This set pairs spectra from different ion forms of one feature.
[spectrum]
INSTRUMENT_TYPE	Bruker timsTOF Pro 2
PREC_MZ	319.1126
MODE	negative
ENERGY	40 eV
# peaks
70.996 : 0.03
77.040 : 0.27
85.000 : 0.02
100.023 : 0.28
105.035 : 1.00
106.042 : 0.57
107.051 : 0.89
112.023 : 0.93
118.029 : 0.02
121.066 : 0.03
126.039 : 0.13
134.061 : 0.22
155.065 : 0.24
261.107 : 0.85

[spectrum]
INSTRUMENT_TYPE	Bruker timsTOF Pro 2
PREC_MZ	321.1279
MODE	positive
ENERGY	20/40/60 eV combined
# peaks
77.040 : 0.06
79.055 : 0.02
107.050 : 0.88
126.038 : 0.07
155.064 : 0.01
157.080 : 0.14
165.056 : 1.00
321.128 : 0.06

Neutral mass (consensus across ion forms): 320.1199 from 319.1126 as [M-H]-; 320.1206 from 321.1279 as [M+H]+
{"formula": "C16H20N2O3S", "fragments": "from the [M-H]- precursor, 261.107 C14H17N2OS-, 112.023 C5H6NS-, 107.051 C7H7O-, 106.042 C7H6O-, 105.035 C7H5O-", "name": "2-[4-({[(2-ethyl-1,3-thiazol-4-yl)methyl](methyl)amino}methyl)phenoxy]acetic acid", "smiles": "CCc1nc(CN(C)Cc2ccc(OCC(=O)O)cc2)cs1"}
